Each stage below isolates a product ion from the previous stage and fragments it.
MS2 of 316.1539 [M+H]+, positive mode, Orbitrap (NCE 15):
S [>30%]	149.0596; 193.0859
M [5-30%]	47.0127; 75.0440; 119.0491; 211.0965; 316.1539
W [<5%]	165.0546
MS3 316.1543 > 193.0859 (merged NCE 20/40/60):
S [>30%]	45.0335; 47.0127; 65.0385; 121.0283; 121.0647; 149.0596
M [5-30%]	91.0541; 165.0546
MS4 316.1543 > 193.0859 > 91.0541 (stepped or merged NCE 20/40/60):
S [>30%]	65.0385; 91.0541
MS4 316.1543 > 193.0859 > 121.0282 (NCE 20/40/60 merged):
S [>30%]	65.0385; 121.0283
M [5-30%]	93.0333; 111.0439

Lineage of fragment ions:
C18H22NO4+ -(C7H9NO)-> C11H13O3+ -(C4H6O3)-> C7H7+
C18H22NO4+ -(C7H9NO)-> C11H13O3+ -(C4H8O)-> C7H5O2+
- Deduce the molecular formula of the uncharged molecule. C18H21NO4
- Suggested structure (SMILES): CCOCCOc1ccccc1C(=O)Nc1ccccc1OC
- Putative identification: 2-(2-ethoxyethoxy)-N-(2-methoxyphenyl)benzamide
